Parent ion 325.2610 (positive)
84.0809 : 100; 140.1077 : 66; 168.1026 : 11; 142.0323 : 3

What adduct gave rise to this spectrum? [M+H]+. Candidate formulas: C14H33FN4O3 (+0.2 ppm), C17H32N4O2 (+3.7 ppm), C12H33ClN8 (+6.3 ppm), C12H30F2N8 (-7.5 ppm), C10H29FN10O (+8.4 ppm); 7 CHNOPSFCl formulas within 10 ppm. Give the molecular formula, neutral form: C17H32N4O2. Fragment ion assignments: 168.1026 C9H14NO2+; 140.1077 C8H14NO+; 84.0809 C5H10N+. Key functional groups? amide; tertiary amine; piperidine; piperazine. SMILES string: CCC(=O)N1CCCCC1C(=O)N1CCN(CCN(C)C)CC1. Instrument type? Bruker timsTOF Pro 2. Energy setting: 40 eV. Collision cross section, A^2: 172.3.
